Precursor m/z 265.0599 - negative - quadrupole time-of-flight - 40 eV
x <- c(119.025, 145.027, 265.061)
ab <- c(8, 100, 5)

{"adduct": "[M-H]-", "formula": "C13H9F3N2O", "smiles": "O=C(Nc1ccncc1)c1cccc(C(F)(F)F)c1"}
